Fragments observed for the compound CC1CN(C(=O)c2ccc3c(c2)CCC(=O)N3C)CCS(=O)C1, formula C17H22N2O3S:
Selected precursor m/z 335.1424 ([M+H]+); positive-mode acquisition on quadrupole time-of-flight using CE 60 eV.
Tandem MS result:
|mz|height|
|:-:|:-:|
|188.0710|999|
|117.0581|866|
|132.0812|822|
|160.0763|581|
|91.0550|390|
|115.0549|272|
|131.0730|215|
|142.0660|209|
|116.0538|100|
|105.0706|96|
|103.0549|95|
|130.0652|89|
|132.0455|78|
|146.0606|59|
|79.0538|51|
|106.0659|51|
CCS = 179.0
